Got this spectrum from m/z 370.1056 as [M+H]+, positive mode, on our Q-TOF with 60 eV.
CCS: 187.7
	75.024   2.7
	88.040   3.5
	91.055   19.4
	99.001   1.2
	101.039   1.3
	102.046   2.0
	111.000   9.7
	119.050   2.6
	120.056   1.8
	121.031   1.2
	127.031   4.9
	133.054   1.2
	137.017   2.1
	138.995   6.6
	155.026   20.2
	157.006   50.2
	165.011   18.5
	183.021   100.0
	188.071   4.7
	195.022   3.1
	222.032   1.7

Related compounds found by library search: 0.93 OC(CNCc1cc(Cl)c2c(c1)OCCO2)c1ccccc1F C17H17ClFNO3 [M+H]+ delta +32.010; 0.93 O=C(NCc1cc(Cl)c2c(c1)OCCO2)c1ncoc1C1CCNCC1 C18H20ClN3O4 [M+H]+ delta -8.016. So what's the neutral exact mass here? 369.0979. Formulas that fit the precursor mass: C17H20ClNO6 (+1.1 ppm), C11H15F4N7OS (-3.2 ppm), C16H12F5N5 (-8.0 ppm), C10H20ClF4N5OS (-8.1 ppm); 123 CHNOPSFCl formulas within 10 ppm. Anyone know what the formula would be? C17H20ClNO6. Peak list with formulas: 183.021 C9H8ClO2+, 165.011 C9H6ClO+, 157.006 C7H6ClO2+, 155.026 C8H8ClO+, 91.055 C7H7+. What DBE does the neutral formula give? 8. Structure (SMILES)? O=C(O)CN(C(=O)Cc1cc(Cl)c2c(c1)OCCO2)C1CCOCC1.
